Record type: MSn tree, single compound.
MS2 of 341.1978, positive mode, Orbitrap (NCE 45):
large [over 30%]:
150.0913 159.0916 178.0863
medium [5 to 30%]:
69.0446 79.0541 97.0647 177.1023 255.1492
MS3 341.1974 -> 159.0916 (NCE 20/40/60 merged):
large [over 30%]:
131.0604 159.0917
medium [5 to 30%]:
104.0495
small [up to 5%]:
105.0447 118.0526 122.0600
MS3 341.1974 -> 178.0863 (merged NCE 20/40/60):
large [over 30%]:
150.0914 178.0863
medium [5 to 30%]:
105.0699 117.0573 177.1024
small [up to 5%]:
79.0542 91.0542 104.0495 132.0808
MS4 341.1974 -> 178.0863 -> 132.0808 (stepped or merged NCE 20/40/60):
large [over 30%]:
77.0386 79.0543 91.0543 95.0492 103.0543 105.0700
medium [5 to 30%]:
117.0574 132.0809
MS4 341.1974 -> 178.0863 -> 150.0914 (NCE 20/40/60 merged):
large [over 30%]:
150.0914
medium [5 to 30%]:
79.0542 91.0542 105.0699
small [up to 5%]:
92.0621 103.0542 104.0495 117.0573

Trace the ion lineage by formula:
C19H25N4O2+ -(C9H14N2O2)-> C10H11N2+
Q: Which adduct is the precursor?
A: [M+H]+
Q: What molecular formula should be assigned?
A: C19H24N4O2
Q: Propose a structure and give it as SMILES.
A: O=C(NC1CC(Cn2ccnc2)CC1O)c1cc2c(cn1)CCCC2
